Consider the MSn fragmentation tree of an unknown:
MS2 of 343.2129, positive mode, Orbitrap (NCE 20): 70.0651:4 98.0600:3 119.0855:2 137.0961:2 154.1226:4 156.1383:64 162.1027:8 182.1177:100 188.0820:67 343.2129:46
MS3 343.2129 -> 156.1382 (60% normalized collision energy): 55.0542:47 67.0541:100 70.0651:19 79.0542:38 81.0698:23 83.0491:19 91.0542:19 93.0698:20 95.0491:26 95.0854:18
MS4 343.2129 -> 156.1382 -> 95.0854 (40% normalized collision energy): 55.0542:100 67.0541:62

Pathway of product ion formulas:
C19H27N4O2+ -(C10H9N3O)-> C9H18NO+ -(C2H7NO)-> C7H11+
Adduct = [M+H]+
Formula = C19H26N4O2
Smiles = CCn1ncc2ccc(NC(=O)N3CCCC3C3CCOCC3)cc21
